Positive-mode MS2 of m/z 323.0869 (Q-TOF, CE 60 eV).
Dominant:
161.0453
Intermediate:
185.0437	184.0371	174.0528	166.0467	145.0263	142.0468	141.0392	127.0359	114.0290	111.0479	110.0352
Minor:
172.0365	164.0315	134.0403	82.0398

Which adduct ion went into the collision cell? [M+H]+. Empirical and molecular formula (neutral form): C13H9F3N6O. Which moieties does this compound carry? amide, benzene ring, pyrazole, trifluoromethyl. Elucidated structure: O=C(Nc1cc[nH]n1)c1cn(-c2cccc(C(F)(F)F)c2)nn1.
